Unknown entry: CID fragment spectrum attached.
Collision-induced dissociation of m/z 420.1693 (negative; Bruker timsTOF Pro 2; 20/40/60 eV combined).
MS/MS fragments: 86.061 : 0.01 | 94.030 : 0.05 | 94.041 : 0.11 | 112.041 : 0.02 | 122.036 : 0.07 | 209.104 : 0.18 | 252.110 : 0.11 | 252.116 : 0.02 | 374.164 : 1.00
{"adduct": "[M+HCOO]-", "formula": "C18H22FN5O3", "smiles": "C(C(=O)N1CCOCC1)n1ccc(NC(=O)NCCc2cccc(F)c2)n1", "name": "1-[2-(3-fluorophenyl)ethyl]-3-{1-[2-(morpholin-4-yl)-2-oxoethyl]-1H-pyrazol-3-yl}urea"}
